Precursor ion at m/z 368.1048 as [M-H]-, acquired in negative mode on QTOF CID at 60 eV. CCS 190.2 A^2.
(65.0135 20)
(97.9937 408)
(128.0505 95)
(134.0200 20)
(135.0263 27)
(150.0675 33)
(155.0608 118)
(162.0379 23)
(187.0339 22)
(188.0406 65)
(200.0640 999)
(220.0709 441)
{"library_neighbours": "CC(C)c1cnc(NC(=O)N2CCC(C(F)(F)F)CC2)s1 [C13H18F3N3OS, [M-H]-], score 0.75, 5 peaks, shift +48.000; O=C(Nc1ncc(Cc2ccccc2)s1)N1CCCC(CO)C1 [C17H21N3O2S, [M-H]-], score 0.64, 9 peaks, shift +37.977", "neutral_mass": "369.1123", "candidate_formulas": "C17H18F3N3OS (-0.5 ppm), C16H29Cl2NS2 (+0.6 ppm), C16H17F2N3O5 (-4.2 ppm), C16H16N7O2P (+4.8 ppm), C18H11N9O (+9.3 ppm); 108 CHNOPSFCl formulas within 10 ppm", "formula": "C17H18F3N3OS", "fragments": "188.0406 C10H8N2S-, 97.9937 C3H2N2S-", "groups": "urea; benzene ring; piperidine; thiazole; trifluoromethyl", "smiles": "O=C(Nc1ncc(Cc2ccccc2)s1)N1CCCC(C(F)(F)F)C1"}
